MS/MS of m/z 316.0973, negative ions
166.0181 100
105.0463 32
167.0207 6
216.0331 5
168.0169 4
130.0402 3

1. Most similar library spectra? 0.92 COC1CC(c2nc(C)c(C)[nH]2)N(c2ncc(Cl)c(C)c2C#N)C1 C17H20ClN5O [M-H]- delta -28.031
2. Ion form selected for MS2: [M-H]-
3. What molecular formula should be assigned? C15H16ClN5O
4. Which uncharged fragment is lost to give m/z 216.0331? C4H8N2O
5. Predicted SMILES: COC1CC(c2ncc[nH]2)N(c2ncc(Cl)c(C)c2C#N)C1
6. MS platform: Bruker timsTOF Pro 2
7. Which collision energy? 40 eV
8. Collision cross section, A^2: 172.9
